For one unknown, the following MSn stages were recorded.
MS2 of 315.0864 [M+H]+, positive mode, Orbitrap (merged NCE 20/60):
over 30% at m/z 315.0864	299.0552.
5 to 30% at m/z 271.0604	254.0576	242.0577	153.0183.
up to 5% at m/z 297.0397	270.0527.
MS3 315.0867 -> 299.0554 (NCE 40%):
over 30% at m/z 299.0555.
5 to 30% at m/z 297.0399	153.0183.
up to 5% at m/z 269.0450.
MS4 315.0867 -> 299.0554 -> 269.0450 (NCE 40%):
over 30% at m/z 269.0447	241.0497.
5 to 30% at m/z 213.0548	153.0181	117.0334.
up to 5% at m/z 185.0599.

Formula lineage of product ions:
C17H15O6+ -(CH4)-> C16H11O6+ -(CH2O)-> C15H9O5+
formula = C17H14O6
np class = Shikimates and Phenylpropanoids / Flavonoids / Flavones
name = 4'-METHYLCHRYSOERIOL
smiles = COc1ccc(-c2cc(=O)c3c(O)cc(O)cc3o2)cc1OC
main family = Asteraceae
